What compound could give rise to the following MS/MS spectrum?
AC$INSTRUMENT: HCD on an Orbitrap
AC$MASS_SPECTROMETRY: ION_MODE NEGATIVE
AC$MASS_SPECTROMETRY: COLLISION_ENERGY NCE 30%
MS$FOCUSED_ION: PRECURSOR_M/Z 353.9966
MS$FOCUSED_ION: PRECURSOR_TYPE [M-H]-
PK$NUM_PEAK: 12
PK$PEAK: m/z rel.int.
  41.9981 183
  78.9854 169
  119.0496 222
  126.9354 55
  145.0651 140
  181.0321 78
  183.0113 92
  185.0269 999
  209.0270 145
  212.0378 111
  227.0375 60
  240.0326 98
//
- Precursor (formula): C12H14Cl2NO5S-
- Identify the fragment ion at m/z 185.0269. C8H9O3S-
- Which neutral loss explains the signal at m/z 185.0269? C4H5Cl2NO2
- From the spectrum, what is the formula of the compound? C12H15Cl2NO5S
- Which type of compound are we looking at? Benzenoids > Benzene and substituted derivatives > Benzenesulfonyl compounds
- Groups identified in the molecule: amide, sulfone, alcohol, benzene ring
- Chemical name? thiamphenicol
- Tentative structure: CS(=O)(=O)c1ccc(C(O)C(CO)NC(=O)C(Cl)Cl)cc1
